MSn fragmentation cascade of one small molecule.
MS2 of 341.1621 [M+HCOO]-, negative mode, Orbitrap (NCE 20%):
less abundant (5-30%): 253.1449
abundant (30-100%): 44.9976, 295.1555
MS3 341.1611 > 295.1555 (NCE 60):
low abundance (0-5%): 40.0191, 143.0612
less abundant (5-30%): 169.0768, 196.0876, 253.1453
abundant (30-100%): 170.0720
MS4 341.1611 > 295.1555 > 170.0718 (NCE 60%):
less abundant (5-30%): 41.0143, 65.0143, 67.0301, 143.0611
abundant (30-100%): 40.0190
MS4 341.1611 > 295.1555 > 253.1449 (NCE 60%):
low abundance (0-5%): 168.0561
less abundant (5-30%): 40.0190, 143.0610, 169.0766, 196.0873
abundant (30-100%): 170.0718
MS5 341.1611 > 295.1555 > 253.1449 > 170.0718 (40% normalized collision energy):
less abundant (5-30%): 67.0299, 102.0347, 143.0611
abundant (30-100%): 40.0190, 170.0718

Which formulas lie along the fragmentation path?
C18H21N4O3- -(CH2O2)-> C17H19N4O- -(C7H11NO)-> C10H8N3-
C18H21N4O3- -(CH2O2)-> C17H19N4O- -(C2H2O)-> C15H17N4- -(C5H9N)-> C10H8N3-
Q: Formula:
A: C17H20N4O
Q: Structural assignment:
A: CC(=O)N1CCC(Nc2cc(-c3ccccc3)ncn2)CC1
